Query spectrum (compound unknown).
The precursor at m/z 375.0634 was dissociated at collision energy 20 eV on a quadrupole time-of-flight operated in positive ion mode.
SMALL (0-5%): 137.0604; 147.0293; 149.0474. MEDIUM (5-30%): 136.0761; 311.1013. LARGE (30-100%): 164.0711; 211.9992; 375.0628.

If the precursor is [M+H]+, then M = 375.0634 - 1.0073 = 374.0561 Da.
Of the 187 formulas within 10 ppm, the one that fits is C15H13F3N2O4S (+3.5 ppm, RDBE 9).
What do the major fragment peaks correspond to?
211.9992 C6H5F3NO2S+, loss of C9H9NO2
164.0711 C9H10NO2+, loss of C6H4F3NO2S
136.0761 C8H10NO+, loss of C7H4F3NO3S
Fragment-to-structure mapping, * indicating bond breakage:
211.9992 *S(=O)(=O)c1ccc(C(F)(F)F)nc1
164.0711 *N1CCOc2ccc(OC)cc21
136.0761 *c1ccc2c(c1)N(*)CCO2
Pretty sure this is O=S(=O)(c1ccc(C(F)(F)F)nc1)N1CCOc2ccc(OC)cc21 - formula checks out as C15H13F3N2O4S.
